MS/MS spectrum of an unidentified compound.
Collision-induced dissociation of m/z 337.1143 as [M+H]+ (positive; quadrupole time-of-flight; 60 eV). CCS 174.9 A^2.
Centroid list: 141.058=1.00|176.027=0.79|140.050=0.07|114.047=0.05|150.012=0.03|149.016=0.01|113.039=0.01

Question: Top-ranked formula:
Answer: C17H21ClN2OS
Question: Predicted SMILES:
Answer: OCCN(Cc1ccc(Cl)c2cccnc12)C1CCSCC1
